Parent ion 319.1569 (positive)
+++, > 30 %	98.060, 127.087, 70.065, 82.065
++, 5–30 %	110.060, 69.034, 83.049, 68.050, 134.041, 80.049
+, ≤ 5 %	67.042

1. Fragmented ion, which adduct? [M+H]+
2. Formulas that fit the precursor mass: C16H19FN4O2 (+1.3 ppm), C15H26O5S (-1.5 ppm), C12H24F2O7 (+1.9 ppm), C15H23FO6 (+5.5 ppm), C10H21F3N4O4 (-5.9 ppm); 38 CHNOPSFCl formulas within 10 ppm
3. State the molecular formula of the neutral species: C16H19FN4O2
4. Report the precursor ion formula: C16H20FN4O2+
5. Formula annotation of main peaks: 127.087 C6H11N2O+, 110.060 C6H8NO+, 98.060 C5H8NO+, 82.065 C5H8N+, 70.065 C4H8N+
6. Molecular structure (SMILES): CN(Cc1cc(C#N)ccc1F)C(=O)CN1CCC(C(N)=O)C1
7. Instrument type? Bruker timsTOF Pro 2
8. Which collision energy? 60 eV
9. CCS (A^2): 178.5
